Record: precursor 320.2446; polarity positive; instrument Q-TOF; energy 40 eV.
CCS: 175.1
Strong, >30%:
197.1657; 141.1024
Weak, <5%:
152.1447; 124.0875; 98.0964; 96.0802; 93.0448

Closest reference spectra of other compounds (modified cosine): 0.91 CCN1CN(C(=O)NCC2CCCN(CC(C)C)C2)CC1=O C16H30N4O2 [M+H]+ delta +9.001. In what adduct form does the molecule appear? [M+H]+. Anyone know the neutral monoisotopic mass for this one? 319.2372. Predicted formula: C17H29N5O. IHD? 6. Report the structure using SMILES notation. CC(C)CN1CCCC(CNC(=O)N(C)Cc2cnccn2)C1.
